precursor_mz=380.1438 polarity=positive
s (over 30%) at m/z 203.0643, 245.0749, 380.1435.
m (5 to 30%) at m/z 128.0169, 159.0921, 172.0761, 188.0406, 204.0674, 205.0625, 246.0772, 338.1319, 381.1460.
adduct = [M+H]+
formula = C21H21N3O2S
fragments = 245.0749 C13H13N2OS+, 203.0643 C11H11N2S+, 188.0406 C10H8N2S+
rdbe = 13
smiles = CC(=O)N(c1ccc(C)cc1)c1nc(CN2CCOc3ccccc32)cs1
instrument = Bruker timsTOF Pro 2
collision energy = stepped 20/40/60 eV
ccs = 181.6
